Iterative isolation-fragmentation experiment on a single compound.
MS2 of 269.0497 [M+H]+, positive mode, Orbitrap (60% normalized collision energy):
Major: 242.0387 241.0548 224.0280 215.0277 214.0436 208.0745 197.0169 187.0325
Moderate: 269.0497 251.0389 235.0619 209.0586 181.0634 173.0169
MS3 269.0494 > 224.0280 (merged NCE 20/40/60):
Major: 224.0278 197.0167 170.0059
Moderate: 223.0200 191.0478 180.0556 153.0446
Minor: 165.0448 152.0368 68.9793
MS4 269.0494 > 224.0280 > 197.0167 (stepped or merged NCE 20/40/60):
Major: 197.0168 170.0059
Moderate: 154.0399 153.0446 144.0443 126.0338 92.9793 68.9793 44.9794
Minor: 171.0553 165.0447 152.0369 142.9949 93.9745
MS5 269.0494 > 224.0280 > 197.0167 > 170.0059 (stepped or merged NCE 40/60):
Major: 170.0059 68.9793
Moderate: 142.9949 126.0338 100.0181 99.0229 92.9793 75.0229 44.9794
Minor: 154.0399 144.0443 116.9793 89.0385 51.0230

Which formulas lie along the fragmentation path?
C13H9N4OS+ -(CH3NO)-> C12H6N3S+ -(CHN)-> C11H5N2S+ -(CHN)-> C10H4NS+
So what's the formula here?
C13H8N4OS
Chemical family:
Organoheterocyclic compounds > Benzothiazoles
Write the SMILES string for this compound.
O=C1Nc2ccc3ncsc3c2C1=Cc1cnc[nH]1
